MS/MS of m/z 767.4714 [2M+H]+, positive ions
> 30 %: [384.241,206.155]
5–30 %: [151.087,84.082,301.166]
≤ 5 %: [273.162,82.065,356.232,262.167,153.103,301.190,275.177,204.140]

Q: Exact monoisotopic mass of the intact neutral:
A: 383.2321
Q: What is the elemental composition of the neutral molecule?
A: C21H29N5O2
Q: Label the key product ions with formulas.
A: 384.241 C21H30N5O2+, 301.166 C16H21N4O2+, 206.155 C13H20NO+, 84.082 C5H10N+, 82.065 C5H8N+
Q: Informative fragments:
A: 84.082 = tetrahydropyridinium (piperidine type)
Q: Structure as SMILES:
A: Cc1ccc(OC2CCN(C(=O)c3cn(C4CCNCC4)nn3)CC2)cc1C
Q: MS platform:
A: Bruker timsTOF Pro 2
Q: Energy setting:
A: 40 eV
Q: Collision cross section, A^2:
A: 297.2
